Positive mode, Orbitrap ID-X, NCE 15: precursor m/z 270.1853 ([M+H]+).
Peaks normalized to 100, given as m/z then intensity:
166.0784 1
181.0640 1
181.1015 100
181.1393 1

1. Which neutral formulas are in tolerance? C18H23NO (+0.2 ppm), C10H25ClFN5 (-0.8 ppm), C8H21F2N7O (+1.7 ppm), C15H24FNO2 (-4.0 ppm)
2. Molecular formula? C18H23NO
3. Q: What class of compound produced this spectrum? Diphenylmethanes
4. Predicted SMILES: Cc1ccccc1C(OCCN(C)C)c1ccccc1
5. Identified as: Lopac-O-3752
